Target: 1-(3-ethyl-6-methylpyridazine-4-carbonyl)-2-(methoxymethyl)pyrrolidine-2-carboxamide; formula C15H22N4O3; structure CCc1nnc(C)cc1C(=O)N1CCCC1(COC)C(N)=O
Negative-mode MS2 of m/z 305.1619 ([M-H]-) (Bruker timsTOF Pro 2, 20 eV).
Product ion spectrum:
[121.076, 36] / [183.077, 100] / [202.134, 11] / [228.113, 5] / [230.130, 41] / [255.127, 8] / [287.151, 66] / [305.163, 35]
Collision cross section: 180.5
